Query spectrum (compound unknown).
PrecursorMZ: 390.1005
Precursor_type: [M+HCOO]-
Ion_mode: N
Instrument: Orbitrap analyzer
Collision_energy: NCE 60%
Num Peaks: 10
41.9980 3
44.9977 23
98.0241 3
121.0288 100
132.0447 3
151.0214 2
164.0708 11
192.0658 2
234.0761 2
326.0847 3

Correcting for [M+HCOO]-, the parent compound comes out at 390.1005 - 44.9982 = 345.1023 Da.
Only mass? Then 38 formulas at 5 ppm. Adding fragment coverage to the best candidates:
C18H19NO4S -3.4 ppm, 98%
C16H18F3NO2S +3.7 ppm, 100%
C16H13F2N5O2 -4.2 ppm, 99%
C14H15N7O2S +4.4 ppm, 98%
The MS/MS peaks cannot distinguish C18H19NO4S from C16H18F3NO2S. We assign C18H19NO4S (-3.4 ppm error, RDBE 10).
Interpretation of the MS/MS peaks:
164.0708 C9H10NO2-, loss of C10H10O4S
132.0447 C8H6NO-, loss of C11H14O5S
121.0288 C7H5O2-, loss of C12H15NO4S
98.0241 C4H4NO2-, loss of C15H16O4S
44.9977 CHO2-, loss of C18H19NO4S
Annotation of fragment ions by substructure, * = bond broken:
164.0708 *CNC(=O)c1ccc(C(*)=O)cc1
132.0447 *CNC(=O)c1ccc(*)cc1
121.0288 *OC(=O)c1ccc(*)cc1
Structure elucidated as c1(C(=O)NCC2(O)CCCc3sccc32)ccc(C(=O)OC)cc1; its formula is C18H19NO4S.
